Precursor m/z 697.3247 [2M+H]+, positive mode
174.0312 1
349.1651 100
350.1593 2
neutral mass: 348.1586
formula: C20H20N4O2
smiles: c1nc2cnc(C(=O)N3CCC(Cc4ccccc4)CC3)cc2c(=O)[nH]1
instrument: Bruker timsTOF Pro 2
collision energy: 40 eV
ccs: 252.2
